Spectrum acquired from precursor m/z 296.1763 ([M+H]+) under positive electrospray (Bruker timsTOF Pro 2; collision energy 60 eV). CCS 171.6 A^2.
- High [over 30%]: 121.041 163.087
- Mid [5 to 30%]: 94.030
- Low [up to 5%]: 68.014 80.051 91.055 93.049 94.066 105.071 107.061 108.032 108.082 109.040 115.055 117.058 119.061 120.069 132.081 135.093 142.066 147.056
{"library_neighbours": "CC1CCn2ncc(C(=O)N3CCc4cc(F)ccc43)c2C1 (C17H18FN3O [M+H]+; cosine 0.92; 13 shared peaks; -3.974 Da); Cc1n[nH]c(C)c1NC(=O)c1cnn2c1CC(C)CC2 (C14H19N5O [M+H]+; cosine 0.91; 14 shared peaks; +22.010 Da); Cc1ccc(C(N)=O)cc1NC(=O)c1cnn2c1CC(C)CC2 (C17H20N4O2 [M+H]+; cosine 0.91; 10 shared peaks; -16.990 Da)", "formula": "C18H21N3O", "smiles": "Cc1ccc2c(c1)CCN2C(=O)c1cnn2c1CC(C)CC2", "name": "5-methyl-1-{5-methyl-4H,5H,6H,7H-pyrazolo[1,5-a]pyridine-3-carbonyl}-2,3-dihydro-1H-indole"}
